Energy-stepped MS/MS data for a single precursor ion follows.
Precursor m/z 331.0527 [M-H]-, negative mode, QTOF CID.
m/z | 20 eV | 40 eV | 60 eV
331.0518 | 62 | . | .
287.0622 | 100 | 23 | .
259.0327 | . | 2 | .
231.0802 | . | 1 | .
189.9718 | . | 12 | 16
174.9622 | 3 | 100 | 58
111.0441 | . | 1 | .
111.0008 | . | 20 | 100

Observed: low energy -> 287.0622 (C12H16ClN2O2S-) base peak; high energy -> 111.0008 (C6H4Cl-) base peak.
{"fragments": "287.0622 C12H16ClN2O2S-, 189.9718 C6H5ClNO2S-, 174.9622 C6H4ClO2S-, 111.0008 C6H4Cl-", "formula": "C13H17ClN2O4S", "smiles": "CC(C(=O)O)N1CCN(S(=O)(=O)c2ccc(Cl)cc2)CC1"}
